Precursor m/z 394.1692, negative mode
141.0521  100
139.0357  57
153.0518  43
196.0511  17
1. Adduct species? [M+HCOO]-
2. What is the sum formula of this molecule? C17H21F2N5O
3. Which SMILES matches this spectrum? CC(CNC(=O)N1CCCC1c1nncn1C)c1ccc(F)c(F)c1
4. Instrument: Bruker timsTOF Pro 2
5. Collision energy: 60 eV
6. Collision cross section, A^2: 189.7
